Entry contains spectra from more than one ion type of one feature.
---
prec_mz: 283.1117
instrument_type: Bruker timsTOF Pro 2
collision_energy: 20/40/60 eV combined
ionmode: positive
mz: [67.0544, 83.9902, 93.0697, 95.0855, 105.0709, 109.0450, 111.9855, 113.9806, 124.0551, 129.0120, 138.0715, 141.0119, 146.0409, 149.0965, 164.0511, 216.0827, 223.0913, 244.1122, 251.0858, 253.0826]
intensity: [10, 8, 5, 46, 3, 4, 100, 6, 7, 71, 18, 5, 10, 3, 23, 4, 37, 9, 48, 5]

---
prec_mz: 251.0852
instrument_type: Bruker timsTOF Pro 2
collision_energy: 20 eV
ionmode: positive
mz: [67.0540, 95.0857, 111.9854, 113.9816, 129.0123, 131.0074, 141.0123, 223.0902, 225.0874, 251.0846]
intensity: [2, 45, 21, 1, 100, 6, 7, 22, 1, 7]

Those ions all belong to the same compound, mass 282.1044 from 283.1117 as [M+H]+; 282.1041 from 251.0852 as [M+H-CH3OH]+.
What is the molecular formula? C13H18N2O3S. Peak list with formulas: from the [M+H]+ precursor, 251.0858 C12H15N2O2S+; 223.0913 C11H15N2OS+; 129.0120 C4H5N2OS+; 111.9855 C4H2NOS+; 95.0855 C7H11+. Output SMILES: COC(=O)C1(CNC(=O)c2cscn2)CCCCC1.
